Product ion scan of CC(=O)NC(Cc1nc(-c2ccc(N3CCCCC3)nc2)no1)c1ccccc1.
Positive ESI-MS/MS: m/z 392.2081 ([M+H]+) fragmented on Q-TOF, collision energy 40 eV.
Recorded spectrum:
[106.0655,18] [131.0495,16] [188.1187,10] [203.1296,22] [204.1134,7] [244.1323,21] [331.1552,8] [333.1716,100]
